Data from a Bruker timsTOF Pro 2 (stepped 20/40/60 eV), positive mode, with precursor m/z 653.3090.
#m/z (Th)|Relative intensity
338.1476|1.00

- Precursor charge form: [2M+Na]+
- Which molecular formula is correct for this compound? C17H21N3O3
- Assign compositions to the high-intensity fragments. 338.1476 C17H21N3NaO3+
